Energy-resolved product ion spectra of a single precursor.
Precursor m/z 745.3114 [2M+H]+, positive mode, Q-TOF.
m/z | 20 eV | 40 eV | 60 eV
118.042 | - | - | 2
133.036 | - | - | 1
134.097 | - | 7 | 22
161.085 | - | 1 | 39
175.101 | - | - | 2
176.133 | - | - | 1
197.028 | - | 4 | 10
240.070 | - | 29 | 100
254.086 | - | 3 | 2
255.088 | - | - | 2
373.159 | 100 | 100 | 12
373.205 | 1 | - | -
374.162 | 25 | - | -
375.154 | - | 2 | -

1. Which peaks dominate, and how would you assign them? 240.070 C11H14NO3S+, 134.097 C9H12N+
2. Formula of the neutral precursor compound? C20H24N2O3S
3. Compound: 1-[4-(methanesulfonylmethyl)benzoyl]-4-methyl-2-phenylpiperazine
4. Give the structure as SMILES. CN1CCN(C(=O)c2ccc(CS(C)(=O)=O)cc2)C(c2ccccc2)C1
